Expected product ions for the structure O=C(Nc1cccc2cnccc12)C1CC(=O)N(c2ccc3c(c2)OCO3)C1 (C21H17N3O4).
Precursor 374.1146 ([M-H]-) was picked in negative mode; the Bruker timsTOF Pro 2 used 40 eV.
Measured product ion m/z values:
127.055 | 4; 143.061 | 53 <C9H7N2->; 154.066 | 10; 179.060 | 12 <C12H7N2->; 180.045 | 5 <C12H6NO->; 181.077 | 31 <C12H9N2->; 182.047 | 5; 182.060 | 26 <C12H8NO->; 190.050 | 6 <C10H8NO3->; 197.073 | 55 <C12H9N2O->; 208.039 | 3 <C13H6NO2->; 218.045 | 14 <C11H8NO4->; 225.067 | 100 <C13H9N2O2->
